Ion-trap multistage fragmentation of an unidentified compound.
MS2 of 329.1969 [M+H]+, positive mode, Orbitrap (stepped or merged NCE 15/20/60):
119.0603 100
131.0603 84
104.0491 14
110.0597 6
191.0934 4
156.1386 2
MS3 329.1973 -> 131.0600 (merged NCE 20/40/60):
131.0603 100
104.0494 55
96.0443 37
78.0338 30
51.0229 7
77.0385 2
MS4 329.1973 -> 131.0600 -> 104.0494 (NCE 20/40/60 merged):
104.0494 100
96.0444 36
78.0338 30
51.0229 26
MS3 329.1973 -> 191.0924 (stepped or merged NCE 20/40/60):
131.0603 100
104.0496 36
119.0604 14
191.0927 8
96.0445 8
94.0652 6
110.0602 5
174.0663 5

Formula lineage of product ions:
C18H25N4O2+ -(C10H18N2O2)-> C8H7N2+ -(CHN)-> C7H6N+
C18H25N4O2+ -(C9H14O)-> C9H11N4O+
Which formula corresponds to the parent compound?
C18H24N4O2
Best-matching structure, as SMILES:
O=C(NCc1cnn2ccccc12)NC1CCOC2(CCCC2)C1
